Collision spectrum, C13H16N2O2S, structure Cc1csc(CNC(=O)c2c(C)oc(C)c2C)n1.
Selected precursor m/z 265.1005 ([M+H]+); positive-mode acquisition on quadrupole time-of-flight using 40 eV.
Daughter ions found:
large:
137.060 [C8H9O2+]
medium:
109.066 [C7H9O+], 95.050 [C6H7O+]
small:
81.071 [C6H9+]
